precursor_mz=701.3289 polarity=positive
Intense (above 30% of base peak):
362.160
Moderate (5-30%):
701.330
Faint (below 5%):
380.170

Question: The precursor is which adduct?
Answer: [2M+Na]+
Question: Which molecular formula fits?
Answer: C18H21N5O2
Question: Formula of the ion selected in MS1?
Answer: C36H42N10NaO4+
Question: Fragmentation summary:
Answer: 362.160 C18H21N5NaO2+
Question: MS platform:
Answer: Bruker timsTOF Pro 2
Question: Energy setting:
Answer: 20 eV
Question: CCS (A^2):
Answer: 259.9
